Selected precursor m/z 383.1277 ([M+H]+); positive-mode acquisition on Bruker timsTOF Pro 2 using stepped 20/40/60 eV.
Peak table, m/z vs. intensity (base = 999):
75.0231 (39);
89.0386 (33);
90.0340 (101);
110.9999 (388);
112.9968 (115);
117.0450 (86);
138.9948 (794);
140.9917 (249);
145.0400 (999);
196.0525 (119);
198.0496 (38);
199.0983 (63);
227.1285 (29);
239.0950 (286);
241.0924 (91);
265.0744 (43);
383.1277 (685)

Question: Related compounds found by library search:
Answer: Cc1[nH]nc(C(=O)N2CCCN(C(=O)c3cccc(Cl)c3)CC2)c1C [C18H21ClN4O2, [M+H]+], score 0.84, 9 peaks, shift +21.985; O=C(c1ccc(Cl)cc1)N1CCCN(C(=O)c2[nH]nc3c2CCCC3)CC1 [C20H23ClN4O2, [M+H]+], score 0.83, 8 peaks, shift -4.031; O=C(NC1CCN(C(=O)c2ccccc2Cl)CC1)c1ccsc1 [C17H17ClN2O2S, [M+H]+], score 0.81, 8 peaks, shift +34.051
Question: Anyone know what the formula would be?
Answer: C20H19ClN4O2
Question: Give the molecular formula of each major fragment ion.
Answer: 239.0950 C12H16ClN2O+, 196.0525 C10H11ClNO+, 145.0400 C8H5N2O+, 138.9948 C7H4ClO+, 110.9999 C6H4Cl+
Question: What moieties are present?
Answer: amide, benzene ring, pyrazole, aryl chloride
Question: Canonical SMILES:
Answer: Clc1cccc(C(=O)N2CCCN(C(=O)c3n[nH]c4ccccc34)CC2)c1
